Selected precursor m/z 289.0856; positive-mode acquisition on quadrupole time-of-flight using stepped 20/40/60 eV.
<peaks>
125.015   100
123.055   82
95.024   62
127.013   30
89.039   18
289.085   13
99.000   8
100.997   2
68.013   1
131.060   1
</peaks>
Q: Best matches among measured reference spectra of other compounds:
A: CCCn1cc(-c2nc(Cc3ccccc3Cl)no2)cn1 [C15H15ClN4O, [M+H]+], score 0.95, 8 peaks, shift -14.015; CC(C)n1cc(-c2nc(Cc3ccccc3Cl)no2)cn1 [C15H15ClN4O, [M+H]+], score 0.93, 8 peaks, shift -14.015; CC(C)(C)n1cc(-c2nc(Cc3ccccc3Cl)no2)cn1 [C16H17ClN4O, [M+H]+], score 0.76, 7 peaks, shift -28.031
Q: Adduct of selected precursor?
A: [M+H]+
Q: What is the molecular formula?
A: C14H13ClN4O
Q: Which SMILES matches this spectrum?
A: CCn1cc(-c2nc(Cc3ccc(Cl)cc3)no2)cn1
